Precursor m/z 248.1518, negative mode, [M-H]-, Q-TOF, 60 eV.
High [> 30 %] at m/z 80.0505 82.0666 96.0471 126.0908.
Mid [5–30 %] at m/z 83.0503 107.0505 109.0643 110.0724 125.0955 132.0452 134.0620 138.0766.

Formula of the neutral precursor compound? C12H19N5O. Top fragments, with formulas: 126.0908 C7H12NO-; 109.0643 C7H9O-; 96.0471 C5H6NO-; 82.0666 C5H8N-; 80.0505 C5H6N-. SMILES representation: CC1(C)CC(C(=O)N2CCCC2c2nnn[nH]2)C1.
